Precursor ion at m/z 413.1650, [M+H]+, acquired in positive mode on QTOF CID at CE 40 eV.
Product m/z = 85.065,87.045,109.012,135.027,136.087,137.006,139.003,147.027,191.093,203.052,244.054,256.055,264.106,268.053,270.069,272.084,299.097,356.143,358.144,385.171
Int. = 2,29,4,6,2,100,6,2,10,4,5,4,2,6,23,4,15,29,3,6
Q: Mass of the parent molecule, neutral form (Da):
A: 412.1569
Q: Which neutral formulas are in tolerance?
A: C19H18F2N8O (+1.4 ppm), C21H24N4O3S (+2.0 ppm), C13H25F5N4O3S (+2.4 ppm), C17H27ClF6O2 (-6.4 ppm), C21H29FO3S2 (+8.5 ppm); 155 CHNOPSFCl formulas within 10 ppm
Q: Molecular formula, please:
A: C21H24N4O3S
Q: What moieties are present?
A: amide, lactam, thioether, benzene ring, pyridine, piperazine
Q: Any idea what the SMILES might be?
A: O=C1CN(c2ccc(NC(=O)c3ccccc3SCC3CCCO3)cn2)CCN1
